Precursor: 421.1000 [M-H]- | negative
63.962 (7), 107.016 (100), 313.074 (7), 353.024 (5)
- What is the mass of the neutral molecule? 422.1067
- Possible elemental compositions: C28H19ClO2 (-0.2 ppm), C20H23ClN2O4S (+1.4 ppm), C17H24ClFN2O5S (-1.4 ppm), C13H22F3N2O8P (+1.6 ppm), C18H26Cl2FN2O2P (-4.8 ppm); 123 CHNOPSFCl formulas within 5 ppm
- Which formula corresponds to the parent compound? C20H23ClN2O4S
- Assign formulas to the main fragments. 313.074 C17H14ClN2O2-, 63.962 O2S-
- what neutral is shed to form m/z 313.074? C3H8O2S
- Functional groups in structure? amide, methoxy, aniline nitrogen, sulfonamide, benzene ring, aryl chloride
- Enter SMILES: CCCS(=O)(=O)N1CCCc2cc(NC(=O)c3cc(Cl)ccc3OC)ccc21
- Instrument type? Orbitrap ID-X
- CE: NCE 20
